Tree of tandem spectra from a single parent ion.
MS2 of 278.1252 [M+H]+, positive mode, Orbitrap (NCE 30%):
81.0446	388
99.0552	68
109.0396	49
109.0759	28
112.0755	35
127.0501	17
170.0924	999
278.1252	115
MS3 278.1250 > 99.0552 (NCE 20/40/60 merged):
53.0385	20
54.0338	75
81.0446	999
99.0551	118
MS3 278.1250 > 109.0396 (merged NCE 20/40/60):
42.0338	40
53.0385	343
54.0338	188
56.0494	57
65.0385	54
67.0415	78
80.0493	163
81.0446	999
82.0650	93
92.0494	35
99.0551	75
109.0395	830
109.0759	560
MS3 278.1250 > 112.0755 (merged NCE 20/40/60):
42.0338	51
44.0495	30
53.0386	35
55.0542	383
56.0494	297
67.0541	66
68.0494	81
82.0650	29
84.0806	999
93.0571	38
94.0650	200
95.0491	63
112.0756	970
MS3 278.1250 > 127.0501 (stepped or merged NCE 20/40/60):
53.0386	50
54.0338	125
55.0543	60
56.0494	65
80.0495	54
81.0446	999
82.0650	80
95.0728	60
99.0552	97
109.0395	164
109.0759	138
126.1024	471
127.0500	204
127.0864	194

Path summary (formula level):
C12H16N5O3+ -(C8H9N3O2)-> C4H7N2O+
C12H16N5O3+ -(C7H11N3O2)-> C5H5N2O+
C12H16N5O3+ -(C6H6N4O2)-> C6H10NO+
C12H16N5O3+ -(C7H9N3O)-> C5H7N2O2+
Q: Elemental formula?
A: C12H15N5O3
Q: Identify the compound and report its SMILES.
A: O=C(Cc1ccn[nH]1)N1CCC(c2n[nH]c(=O)o2)CC1
